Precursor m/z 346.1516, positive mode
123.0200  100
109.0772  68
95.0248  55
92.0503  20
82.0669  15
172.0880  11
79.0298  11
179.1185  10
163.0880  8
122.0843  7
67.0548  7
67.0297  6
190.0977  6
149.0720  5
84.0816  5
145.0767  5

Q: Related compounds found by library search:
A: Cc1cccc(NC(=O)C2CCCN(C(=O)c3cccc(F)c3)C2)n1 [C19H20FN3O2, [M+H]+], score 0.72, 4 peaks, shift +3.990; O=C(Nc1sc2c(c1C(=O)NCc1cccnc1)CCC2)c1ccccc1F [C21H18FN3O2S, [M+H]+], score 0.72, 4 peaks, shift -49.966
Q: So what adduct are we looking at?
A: [M+H]+
Q: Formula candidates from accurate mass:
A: C13H20FN5O5 (-1.5 ppm), C9H16F5N9 (-1.6 ppm), C16H19N5O4 (+1.8 ppm), C16H27NO3S2 (+3.2 ppm), C14H29Cl2NO4 (-8.8 ppm); 54 CHNOPSFCl formulas within 10 ppm
Q: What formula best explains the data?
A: C16H19N5O4
Q: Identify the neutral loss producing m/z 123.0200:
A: C11H17N3O2
Q: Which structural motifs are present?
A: carboxylic acid, amide
Q: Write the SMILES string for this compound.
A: CC(C)c1nc(C2(NC(=O)c3cnc(C(=O)O)cn3)CCCC2)no1
Q: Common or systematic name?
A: 5-({1-[5-(propan-2-yl)-1,2,4-oxadiazol-3-yl]cyclopentyl}carbamoyl)pyrazine-2-carboxylic acid
Q: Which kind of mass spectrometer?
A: Bruker timsTOF Pro 2
Q: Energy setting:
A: 60 eV
Q: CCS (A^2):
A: 184.8
